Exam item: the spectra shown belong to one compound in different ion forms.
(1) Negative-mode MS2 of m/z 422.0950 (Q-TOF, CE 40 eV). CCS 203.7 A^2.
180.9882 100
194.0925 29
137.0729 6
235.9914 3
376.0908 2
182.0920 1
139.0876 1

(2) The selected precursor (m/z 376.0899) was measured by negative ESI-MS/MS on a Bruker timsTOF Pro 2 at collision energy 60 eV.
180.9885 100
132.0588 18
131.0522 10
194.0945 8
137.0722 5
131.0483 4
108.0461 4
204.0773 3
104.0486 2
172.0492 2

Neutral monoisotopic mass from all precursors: 377.0968 from 422.0950 as [M+HCOO]-, 377.0972 from 376.0899 as [M-H]-.
formula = C18H20ClN3O2S
fragments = from the [M+HCOO]- precursor, 194.0925 C9H12N3O2-, 180.9882 C9H6ClS-, 137.0729 C7H9N2O-
smiles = Cc1c(CNC(=O)N2CCC3(CNC(=O)C3)C2)sc2ccc(Cl)cc12
